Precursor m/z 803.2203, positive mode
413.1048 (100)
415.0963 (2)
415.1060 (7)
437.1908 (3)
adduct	[2M+Na]+
formula	C21H18N4O2S
rdbe	15
instrument	Bruker timsTOF Pro 2
collision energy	20 eV
ccs	267.6
